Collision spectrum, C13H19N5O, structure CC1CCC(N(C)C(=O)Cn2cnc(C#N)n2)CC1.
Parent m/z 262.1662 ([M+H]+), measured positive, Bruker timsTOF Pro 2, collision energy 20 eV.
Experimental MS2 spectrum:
+++ above 30% of base peak at m/z 126.129 [C8H16N+] 140.144 [C9H18N+] 168.139 [C10H18NO+] 262.167 [C13H20N5O+].
++ 5-30% at m/z 95.086 [C7H11+] 97.102 [C7H13+] 166.073 [C6H8N5O+].
+ below 5% at m/z 74.061 [C3H8NO+].
